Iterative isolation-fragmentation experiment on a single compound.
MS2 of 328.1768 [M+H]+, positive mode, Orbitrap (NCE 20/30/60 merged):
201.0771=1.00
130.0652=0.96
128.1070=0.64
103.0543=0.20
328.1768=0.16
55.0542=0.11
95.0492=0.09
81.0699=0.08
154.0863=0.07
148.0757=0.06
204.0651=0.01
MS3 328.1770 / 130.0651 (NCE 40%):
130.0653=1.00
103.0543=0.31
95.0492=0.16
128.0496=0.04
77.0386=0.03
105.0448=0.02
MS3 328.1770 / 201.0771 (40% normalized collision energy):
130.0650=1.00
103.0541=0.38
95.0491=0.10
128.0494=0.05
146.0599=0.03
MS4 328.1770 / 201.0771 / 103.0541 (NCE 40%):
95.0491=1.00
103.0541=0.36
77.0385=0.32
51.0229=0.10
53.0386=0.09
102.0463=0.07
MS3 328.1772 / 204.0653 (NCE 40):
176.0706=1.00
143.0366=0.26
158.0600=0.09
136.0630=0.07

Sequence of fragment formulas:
C17H22N5O2+, minus C7H13NO gives C10H9N4O+
C17H22N5O2+, minus C8H14N gives C9H8N4O2+
1. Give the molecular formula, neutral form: C17H21N5O2
2. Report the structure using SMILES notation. O=C(NCc1cn(-c2ccccc2)nn1)N1CCC2(CCOC2)C1
